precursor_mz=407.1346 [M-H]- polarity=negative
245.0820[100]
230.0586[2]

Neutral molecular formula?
C20H24O9
Proposed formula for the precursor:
C20H23O9-
What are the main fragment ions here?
245.0820 C14H13O4-
Identify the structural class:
Organooxygen compounds
Which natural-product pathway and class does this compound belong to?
Polyketides > Naphthalenes
Proposed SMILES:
COc1cc(OC2OC(CO)C(O)C(O)C2O)c2c(O)c(C(C)=O)c(C)cc2c1
Library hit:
Torachrysone 8-O-Glucoside
Which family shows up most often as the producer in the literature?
Polygonaceae
MS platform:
Orbitrap ID-X
CE:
30% (normalized)
